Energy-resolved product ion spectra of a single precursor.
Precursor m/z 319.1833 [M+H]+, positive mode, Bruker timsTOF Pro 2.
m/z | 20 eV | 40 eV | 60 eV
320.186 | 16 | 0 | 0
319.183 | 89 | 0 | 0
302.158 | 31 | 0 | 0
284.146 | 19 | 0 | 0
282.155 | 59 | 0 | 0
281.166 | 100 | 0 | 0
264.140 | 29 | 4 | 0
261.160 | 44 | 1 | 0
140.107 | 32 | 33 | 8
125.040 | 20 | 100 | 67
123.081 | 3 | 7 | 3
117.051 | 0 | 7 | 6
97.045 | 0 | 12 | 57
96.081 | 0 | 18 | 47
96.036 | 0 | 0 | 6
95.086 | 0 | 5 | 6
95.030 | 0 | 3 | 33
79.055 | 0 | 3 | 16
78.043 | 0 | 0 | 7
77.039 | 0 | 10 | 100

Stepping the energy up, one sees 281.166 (C15H22FN2O2+) lose its lead to 77.039 (C6H5+).
Formula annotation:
C15H24F2N2O3
2D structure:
NC(=O)CC1CCCN(C(=O)C(F)(F)C2(O)CCCC2)CC1
